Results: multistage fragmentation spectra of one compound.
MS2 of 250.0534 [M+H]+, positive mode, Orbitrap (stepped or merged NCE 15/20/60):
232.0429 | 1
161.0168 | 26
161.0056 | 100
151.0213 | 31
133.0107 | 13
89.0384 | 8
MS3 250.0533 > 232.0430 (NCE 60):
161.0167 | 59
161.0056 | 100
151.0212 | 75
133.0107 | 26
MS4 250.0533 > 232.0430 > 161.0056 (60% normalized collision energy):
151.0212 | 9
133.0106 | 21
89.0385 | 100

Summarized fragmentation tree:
C12H12NO3S+ -(H2O)-> C12H10NO2S+ -(C3H5NO)-> C9H5OS+
Question: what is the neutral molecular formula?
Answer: C12H11NO3S
Question: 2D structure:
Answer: CC(NC(=O)c1ccc2sccc2c1)C(=O)O
